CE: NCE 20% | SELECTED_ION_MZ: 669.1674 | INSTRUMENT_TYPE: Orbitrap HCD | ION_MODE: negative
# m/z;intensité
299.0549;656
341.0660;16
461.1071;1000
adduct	[M+HCOO]-
formula	C28H32O16
fragments	461.1071 C22H21O11-; 299.0549 C16H11O6-
rdbe	13
class	Flavonoid glycosides
name	Complanatuside
smiles	O(C)c1cc(O)c2c(=O)c(OC3OC(CO)C(O)C(O)C3O)c(-c3ccc(OC4OC(CO)C(O)C(O)C4O)cc3)oc2c1
main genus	Astragalus
